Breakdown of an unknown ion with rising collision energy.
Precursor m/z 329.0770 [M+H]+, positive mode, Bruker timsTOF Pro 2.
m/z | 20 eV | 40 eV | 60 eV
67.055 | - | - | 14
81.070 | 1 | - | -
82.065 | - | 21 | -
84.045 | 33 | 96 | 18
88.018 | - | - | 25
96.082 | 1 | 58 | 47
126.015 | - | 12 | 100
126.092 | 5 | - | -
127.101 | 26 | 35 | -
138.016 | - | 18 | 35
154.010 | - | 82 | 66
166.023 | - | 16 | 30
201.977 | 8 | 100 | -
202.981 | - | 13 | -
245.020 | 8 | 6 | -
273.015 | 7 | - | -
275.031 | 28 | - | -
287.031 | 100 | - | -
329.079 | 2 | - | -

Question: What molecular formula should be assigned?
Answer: C14H14F2N2O3S
Question: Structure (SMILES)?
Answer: N#Cc1cc(F)c(S(=O)(=O)N2CCOC(C3CC3)C2)c(F)c1
